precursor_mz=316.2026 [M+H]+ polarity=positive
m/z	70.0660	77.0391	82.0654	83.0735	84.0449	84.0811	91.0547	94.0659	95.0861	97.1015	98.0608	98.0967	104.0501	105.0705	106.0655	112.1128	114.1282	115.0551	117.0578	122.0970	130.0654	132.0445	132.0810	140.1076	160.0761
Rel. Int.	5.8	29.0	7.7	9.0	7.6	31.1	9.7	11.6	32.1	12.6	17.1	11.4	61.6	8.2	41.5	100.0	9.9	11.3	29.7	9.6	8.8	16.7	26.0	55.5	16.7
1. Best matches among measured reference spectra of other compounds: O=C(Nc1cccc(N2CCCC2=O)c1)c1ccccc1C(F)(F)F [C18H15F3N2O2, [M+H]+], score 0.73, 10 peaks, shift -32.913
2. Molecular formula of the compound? C18H25N3O2
3. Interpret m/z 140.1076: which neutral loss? C10H12N2O
4. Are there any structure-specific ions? 84.0811 = tetrahydropyridinium (piperidine type); 77.0391 = phenyl
5. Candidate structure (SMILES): CCC1CCCCN1C(=O)NC1CCN(c2ccccc2)C1=O
6. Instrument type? Bruker timsTOF Pro 2
7. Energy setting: 60 eV
8. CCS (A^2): 179.4
